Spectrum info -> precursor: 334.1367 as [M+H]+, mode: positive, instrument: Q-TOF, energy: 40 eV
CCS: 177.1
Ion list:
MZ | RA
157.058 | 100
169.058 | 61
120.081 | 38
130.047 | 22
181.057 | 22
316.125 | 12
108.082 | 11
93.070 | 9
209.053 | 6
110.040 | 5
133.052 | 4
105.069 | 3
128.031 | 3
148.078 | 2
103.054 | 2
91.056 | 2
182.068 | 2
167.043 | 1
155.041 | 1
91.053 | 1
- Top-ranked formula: C17H17F2N3O2
- Substructures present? amide; aniline nitrogen; benzene ring; aryl fluoride
- Structure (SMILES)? CC(=O)Nc1cc(F)c(F)cc1NCC(=O)Nc1ccc(C)cc1
